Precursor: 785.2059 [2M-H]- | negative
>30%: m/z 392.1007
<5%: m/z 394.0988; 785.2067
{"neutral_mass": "393.1069", "formula": "C19H23NO4S2", "precursor_ion": "C38H45N2O8S4-", "fragments": "392.1007 C19H22NO4S2-", "instrument": "Bruker timsTOF Pro 2", "collision_energy": "20 eV", "ccs": "262.8"}
